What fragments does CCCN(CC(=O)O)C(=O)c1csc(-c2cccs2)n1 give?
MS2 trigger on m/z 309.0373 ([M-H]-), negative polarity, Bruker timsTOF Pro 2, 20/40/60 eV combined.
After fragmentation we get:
{"mzs": [82.996,83.968,84.975,111.986,126.968,127.009,149.072,156.049,181.044,221.993,236.006,265.048,291.027,309.038], "intensities": [5,4,5,3,2,3,3,100,6,3,3,63,4,19], "assignment": ["C4H3S-","","","C4H2NOS-","","","","","C8H9N2OS-","C9H6N2OS2-","","C12H13N2OS2-","C13H11N2O2S2-","C13H13N2O3S2-"]}
Collision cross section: 177.2
